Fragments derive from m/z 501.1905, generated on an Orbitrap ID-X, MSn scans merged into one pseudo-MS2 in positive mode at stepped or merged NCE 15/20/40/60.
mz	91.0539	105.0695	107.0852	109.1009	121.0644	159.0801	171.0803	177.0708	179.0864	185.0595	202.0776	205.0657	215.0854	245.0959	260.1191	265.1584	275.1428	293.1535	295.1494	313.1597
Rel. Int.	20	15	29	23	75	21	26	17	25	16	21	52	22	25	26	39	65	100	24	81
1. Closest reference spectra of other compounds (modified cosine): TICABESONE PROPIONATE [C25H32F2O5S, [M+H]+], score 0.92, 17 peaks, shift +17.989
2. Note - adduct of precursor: [M+H]+
3. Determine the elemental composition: C25H31F3O5S
4. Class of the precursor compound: Steroid esters
5. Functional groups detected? ester, ketone, alcohol, thioether, steroid-type tetracycle
6. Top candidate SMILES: C(F)SC(=O)C1(OC(=O)CC)C(C)CC2C3CC(F)C4=CC(=O)C=CC4(C)C3(F)C(O)CC21C
7. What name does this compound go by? Fluticasone propionate
